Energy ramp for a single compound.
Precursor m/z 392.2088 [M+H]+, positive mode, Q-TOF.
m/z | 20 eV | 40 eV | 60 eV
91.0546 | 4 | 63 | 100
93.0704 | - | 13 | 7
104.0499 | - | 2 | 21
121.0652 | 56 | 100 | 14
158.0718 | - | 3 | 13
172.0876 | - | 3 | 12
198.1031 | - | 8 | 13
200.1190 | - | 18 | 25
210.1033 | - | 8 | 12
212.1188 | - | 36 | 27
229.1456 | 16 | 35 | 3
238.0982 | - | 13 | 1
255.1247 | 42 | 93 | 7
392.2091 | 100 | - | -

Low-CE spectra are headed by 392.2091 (C22H26N5O2+); high-CE spectra are headed by 91.0546 (C7H7+).
1. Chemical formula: C22H25N5O2
2. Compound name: N-[(2-methoxyphenyl)methyl]-3-(5-phenyl-1H-1,2,4-triazol-3-yl)piperidine-1-carboxamide
3. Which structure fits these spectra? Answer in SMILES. COc1ccccc1CNC(=O)N1CCCC(c2n[nH]c(-c3ccccc3)n2)C1
